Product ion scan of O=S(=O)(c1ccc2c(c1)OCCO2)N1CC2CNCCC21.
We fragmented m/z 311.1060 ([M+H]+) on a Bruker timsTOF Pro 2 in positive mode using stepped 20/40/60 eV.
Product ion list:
{"mz": [311.107, 135.044, 107.013, 199.007, 96.081, 84.081, 151.040, 294.081, 228.033, 216.033, 94.065, 163.051, 242.049, 82.065, 80.049, 77.039],
 "y": [1000, 412, 307, 291, 258, 77, 65, 63, 50, 37, 36, 36, 31, 28, 25, 22],
 "ann": ["C14H19N2O4S+", "C8H7O2+", "C6H3O2+", "C8H7O4S+", "C6H10N+", "C5H10N+", "", "C14H16NO4S+", "C9H10NO4S+", "C8H10NO4S+", "C6H8N+", "", "C10H12NO4S+", "C5H8N+", "C5H6N+", "C6H5+"]}
CCS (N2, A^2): 171.8
